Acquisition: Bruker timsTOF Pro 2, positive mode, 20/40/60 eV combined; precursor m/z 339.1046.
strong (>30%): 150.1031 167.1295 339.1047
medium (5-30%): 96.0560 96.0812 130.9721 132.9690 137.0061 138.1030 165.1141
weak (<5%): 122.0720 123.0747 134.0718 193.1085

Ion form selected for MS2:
[M+H]+
Chemical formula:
C15H19ClN4OS
Compound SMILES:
O=C(CCc1ccc(Cl)s1)NCc1nnc2n1CCCCC2
